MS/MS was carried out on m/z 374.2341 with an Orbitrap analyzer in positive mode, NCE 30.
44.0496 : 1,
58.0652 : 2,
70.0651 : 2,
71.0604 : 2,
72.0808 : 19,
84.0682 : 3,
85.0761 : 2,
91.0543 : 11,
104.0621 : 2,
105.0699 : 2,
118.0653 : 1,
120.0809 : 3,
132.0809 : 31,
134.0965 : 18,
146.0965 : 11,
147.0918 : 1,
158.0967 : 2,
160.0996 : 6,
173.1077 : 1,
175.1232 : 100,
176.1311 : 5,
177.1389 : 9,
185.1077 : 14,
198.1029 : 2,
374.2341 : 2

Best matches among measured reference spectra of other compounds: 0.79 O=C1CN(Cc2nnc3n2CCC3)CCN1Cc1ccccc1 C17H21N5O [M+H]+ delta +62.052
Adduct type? [M+H]+
Formula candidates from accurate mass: C23H27N5 (+0.5 ppm), C12H32FN7O3S (-0.8 ppm), C16H33F2NO6 (-2.1 ppm), C14H33ClFN5O3 (+3.3 ppm), C22H31NO4 (+4.1 ppm); 17 CHNOPSFCl formulas within 5 ppm
What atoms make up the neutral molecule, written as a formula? C23H27N5
Calculated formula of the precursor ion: C23H28N5+
Assigned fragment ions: 175.1232 C11H15N2+, 132.0809 C9H10N+, 72.0808 C4H10N+
Any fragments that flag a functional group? 91.0543 = benzyl/tropylium
Sum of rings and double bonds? 13
How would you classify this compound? Pyrazoles
Groups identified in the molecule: tertiary amine; benzene ring; piperazine; pyrazole
Exam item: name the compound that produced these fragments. SANT-1
Any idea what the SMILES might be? Cc1nn(-c2ccccc2)c(C)c1C=NN1CCN(Cc2ccccc2)CC1
